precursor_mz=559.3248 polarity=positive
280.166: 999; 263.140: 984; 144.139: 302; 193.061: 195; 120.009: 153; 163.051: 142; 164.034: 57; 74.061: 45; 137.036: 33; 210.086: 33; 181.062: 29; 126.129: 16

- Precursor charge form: [2M+H]+
- Monoisotopic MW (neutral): 279.1583
- MolecularFormula: C14H21N3O3
- 2D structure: CC(C)(C)C1CN(C(=O)c2ccc(C(N)=O)[nH]2)CCO1
- Instrument: Bruker timsTOF Pro 2
- Collision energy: 20/40/60 eV combined
- CCS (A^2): 239.4
